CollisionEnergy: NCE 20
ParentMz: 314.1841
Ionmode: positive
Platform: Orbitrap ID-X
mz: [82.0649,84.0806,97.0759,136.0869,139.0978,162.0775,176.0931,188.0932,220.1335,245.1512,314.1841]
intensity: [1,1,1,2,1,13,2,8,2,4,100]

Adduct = [M+H]+
Neutral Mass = 313.1763
Formula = C14H19N9
Fragments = 245.1512 C12H17N6+, 188.0932 C9H10N5+, 162.0775 C7H8N5+
Smiles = Cc1nnc2ccc(N3CC(N(C)CCn4ccnn4)C3)nn12
